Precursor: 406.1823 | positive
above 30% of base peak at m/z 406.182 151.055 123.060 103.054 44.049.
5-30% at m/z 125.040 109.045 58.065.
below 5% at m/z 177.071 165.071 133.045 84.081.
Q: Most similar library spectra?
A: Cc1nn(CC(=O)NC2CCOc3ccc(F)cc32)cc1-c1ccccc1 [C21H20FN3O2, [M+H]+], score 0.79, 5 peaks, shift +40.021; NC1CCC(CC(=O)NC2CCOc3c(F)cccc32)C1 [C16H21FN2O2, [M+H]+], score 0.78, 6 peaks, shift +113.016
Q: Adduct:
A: [M+H]+
Q: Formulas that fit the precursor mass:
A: C22H25F2NO4 (-0.3 ppm), C12H23F4N7O4 (+0.6 ppm), C13H33ClN5O3PS (+4.9 ppm); 56 CHNOPSFCl formulas within 5 ppm
Q: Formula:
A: C22H25F2NO4
Q: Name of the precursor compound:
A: Levonebivolol
Q: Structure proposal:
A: OC(CNCC(O)C1CCc2cc(F)ccc2O1)C1CCc2cc(F)ccc2O1
Q: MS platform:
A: Orbitrap ID-X
Q: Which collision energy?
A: stepped or merged NCE 20/45/60
